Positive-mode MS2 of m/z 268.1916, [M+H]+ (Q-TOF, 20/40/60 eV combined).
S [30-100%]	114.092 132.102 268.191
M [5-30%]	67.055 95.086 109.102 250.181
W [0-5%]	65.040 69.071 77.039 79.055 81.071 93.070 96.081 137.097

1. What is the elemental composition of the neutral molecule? C15H25NO3
2. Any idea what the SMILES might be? O=C(CC1CC2CCC1C2)N1C(CO)CCC1CO
3. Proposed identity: rac-2-{bicyclo[2.2.1]heptan-2-yl}-1-[(2R,5R)-2,5-bis(hydroxymethyl)pyrrolidin-1-yl]ethan-1-one
